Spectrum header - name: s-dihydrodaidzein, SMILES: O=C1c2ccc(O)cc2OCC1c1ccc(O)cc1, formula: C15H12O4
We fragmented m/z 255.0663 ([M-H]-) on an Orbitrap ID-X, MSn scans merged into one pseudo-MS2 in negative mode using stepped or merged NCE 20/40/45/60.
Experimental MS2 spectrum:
{"peaks": [[41.003, 12], [65.003, 6], [91.019, 30], [92.027, 3], [93.035, 14], [121.029, 31], [135.009, 36], [148.016, 5], [149.024, 100], [153.019, 5], [255.066, 66]]}
